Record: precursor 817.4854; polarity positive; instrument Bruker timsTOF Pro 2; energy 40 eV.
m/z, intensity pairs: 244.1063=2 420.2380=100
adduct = [2M+Na]+
neutral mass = 397.2478
formula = C22H31N5O2
fragments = 420.2380 C22H31N5NaO2+
smiles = c12nn(CCOC)cc1CCCC2NC(=O)N1Cc2ccccc2N(C)CC1C
